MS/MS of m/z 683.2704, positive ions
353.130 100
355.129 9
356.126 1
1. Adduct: [2M+Na]+
2. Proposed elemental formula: C18H22N2O2S
3. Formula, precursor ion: C36H44N4NaO4S2+
4. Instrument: Bruker timsTOF Pro 2
5. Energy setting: 20 eV
6. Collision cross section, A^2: 259.6
